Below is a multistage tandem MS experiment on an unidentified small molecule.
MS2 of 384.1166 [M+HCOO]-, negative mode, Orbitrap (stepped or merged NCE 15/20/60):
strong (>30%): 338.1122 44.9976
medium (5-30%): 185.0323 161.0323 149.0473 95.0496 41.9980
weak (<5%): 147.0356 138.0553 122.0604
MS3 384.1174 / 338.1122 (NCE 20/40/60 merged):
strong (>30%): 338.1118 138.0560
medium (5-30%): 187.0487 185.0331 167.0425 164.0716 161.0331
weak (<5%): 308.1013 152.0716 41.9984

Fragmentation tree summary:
C17H17F3N3O4-, minus CH2O2 gives C16H15F3N3O2-
1. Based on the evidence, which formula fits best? C16H16F3N3O2
2. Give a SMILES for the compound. Cc1cc(C(=O)NC2CN(c3cc(C(F)(F)F)ccn3)C2)c(C)o1
